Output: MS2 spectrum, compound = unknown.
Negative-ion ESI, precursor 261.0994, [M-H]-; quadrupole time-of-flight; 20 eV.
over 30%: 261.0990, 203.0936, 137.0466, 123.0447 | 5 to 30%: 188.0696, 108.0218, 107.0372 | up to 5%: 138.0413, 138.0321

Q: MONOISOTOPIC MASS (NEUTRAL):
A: 262.1066
Q: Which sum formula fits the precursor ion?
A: C12H13N4O3-
Q: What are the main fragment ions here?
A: 203.0936 C10H11N4O-, 137.0466 C5H5N4O-, 123.0447 C7H7O2-
Q: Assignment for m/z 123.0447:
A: C7H7O2-
Q: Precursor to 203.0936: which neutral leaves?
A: C2H2O2
Q: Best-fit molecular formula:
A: C12H14N4O3
Q: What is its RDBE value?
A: 8
Q: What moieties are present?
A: amide, methoxy, benzene ring
Q: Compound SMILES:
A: c1(OC)ccccc1OCC(=O)Nc1n[nH]c(C)n1
